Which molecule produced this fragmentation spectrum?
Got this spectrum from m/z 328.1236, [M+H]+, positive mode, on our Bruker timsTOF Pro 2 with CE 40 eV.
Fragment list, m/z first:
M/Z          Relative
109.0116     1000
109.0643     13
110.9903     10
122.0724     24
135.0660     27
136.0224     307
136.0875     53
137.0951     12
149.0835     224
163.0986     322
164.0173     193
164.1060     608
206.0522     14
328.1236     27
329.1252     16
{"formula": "C16H17N5OS", "smiles": "c1csc(-c2nc(CN3CCn4c(nnc4C4CC4)C3)co2)c1"}
